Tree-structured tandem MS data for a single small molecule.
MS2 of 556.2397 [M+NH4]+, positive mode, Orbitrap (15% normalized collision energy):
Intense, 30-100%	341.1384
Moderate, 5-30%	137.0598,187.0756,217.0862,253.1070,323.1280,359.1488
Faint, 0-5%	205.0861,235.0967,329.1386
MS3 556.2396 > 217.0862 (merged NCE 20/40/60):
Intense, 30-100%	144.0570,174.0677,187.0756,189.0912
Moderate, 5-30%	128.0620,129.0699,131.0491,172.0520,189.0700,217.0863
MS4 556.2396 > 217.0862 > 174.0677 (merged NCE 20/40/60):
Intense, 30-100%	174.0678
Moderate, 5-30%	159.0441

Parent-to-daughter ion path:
C26H38NO12+ -(C13H25NO9)-> C13H13O3+ -(C2H3O)-> C11H10O2+
{"formula": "C26H34O12", "smiles": "COc1cc2c(cc1O)C(c1ccc(OC3OC(CO)C(O)C(O)C3O)c(OC)c1)C(CO)C(O)(CO)C2", "name": "(+)-Cycloolivil glucoside", "reported_from": "Stereospermum cylindricum"}
